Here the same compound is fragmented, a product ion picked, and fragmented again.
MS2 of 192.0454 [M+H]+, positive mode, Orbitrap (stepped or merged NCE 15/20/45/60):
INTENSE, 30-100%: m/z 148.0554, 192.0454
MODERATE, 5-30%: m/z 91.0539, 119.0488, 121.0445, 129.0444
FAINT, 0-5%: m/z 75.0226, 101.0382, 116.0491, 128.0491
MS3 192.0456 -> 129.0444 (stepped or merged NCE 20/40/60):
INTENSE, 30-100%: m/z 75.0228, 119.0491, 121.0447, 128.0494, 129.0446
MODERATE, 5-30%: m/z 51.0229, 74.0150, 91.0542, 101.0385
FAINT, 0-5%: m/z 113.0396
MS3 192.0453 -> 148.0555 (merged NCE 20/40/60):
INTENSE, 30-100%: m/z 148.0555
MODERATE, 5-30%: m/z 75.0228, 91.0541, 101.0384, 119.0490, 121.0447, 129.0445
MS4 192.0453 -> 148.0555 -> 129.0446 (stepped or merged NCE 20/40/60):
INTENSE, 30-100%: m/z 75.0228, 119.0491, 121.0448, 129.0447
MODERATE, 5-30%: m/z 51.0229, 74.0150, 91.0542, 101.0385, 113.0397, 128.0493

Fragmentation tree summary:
C10H7FNO2+ -(CO2)-> C9H7FN+
- Which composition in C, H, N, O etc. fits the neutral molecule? C10H6FNO2
- Any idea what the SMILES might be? c1cncc2c(C(=O)O)c(F)ccc12
